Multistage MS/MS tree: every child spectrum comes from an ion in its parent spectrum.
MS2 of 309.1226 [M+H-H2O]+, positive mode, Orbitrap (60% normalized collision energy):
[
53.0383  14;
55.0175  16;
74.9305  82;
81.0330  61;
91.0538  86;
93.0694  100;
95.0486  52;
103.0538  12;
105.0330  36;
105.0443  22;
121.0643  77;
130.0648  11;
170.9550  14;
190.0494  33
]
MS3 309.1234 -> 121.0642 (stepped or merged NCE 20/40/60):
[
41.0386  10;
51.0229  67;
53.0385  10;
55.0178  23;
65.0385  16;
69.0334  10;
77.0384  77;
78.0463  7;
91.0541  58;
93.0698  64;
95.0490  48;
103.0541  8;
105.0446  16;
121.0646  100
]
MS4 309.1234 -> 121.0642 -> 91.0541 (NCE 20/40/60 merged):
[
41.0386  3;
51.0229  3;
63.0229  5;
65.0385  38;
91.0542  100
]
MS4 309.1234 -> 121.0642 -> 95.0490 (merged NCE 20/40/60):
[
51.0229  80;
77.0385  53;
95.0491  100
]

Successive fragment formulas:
C18H17N2O3+ -(C10H8N2O2)-> C8H9O+ -(CH2O)-> C7H7+
C18H17N2O3+ -(C10H8N2O2)-> C8H9O+ -(C2H2)-> C6H7O+
Question: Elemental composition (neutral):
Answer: C18H18N2O4
Question: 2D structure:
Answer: CC(O)(CNC(=O)c1cc(-c2ccccc2)on1)Cc1ccco1
